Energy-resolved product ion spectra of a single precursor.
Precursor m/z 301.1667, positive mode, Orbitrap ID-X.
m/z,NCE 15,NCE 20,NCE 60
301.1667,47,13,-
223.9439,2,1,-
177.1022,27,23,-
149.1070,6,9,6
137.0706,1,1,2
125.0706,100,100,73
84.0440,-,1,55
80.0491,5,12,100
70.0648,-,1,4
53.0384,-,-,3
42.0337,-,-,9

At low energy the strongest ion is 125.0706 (C6H9N2O+), but at high energy 80.0491 (C5H6N+) outgrows it.
What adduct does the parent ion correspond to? [M+H]+
Main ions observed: 177.1022 C10H13N2O+; 125.0706 C6H9N2O+; 84.0440 C4H6NO+; 80.0491 C5H6N+
Top-ranked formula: C16H20N4O2
Elucidated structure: N1(C(=O)Cn2cccc2)CCC(Oc2cc(C)nc(C)n2)C1
